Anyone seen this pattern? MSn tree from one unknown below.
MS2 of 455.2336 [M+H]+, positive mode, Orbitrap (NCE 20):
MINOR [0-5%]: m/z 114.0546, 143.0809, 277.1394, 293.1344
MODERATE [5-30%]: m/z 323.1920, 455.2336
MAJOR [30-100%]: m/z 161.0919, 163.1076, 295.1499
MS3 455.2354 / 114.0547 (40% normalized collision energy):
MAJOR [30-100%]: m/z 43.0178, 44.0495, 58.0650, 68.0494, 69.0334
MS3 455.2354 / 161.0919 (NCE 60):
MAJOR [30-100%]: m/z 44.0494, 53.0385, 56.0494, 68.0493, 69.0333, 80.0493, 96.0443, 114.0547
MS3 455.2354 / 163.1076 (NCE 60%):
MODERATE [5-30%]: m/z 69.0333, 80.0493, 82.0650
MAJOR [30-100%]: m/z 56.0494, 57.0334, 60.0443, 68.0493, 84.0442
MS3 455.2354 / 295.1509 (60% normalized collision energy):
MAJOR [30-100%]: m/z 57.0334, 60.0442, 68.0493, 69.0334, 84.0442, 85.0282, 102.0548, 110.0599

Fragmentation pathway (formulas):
C17H35N4O10+, minus C12H27N3O8 gives C5H8NO2+
C17H35N4O10+, minus C11H22N2O7 gives C6H13N2O3+
C17H35N4O10+, minus C11H20N2O7 gives C6H15N2O3+
C17H35N4O10+, minus C6H12N2O3 gives C11H23N2O7+
formula: C17H34N4O10
class: Organic oxygen compounds > Organooxygen compounds > Carbohydrates and carbohydrate conjugates
smiles: NCC1OC(OC2C(N)CC(N)C(O)C2OC2OC(CO)C(O)C2O)C(N)C(O)C1O
name: ribostamycin
